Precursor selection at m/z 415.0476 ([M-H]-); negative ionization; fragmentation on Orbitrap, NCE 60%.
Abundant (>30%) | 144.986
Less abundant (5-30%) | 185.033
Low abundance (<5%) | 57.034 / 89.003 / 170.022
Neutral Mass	416.0551
Candidate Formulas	C18H13ClF4N2O3 (-0.5 ppm), C17H18Cl2N2O6 (+1.6 ppm), C11H13ClN10O4S (+4.4 ppm); 154 CHNOPSFCl formulas within 5 ppm
Formula	C18H13ClF4N2O3
Fragments	185.033 C8H4F3N2-; 170.022 C8H3F3N-; 144.986 C6H3ClFO-
Class	Benzenoids > Benzene and substituted derivatives > Trifluoromethylbenzenes
Groups	amide; alcohol; nitrile; benzene ring; trifluoromethyl; aryl fluoride; aryl chloride
Smiles	CC(O)(COc1ccc(Cl)c(F)c1)C(=O)Nc1ccc(C#N)c(C(F)(F)F)c1
Name	S-23
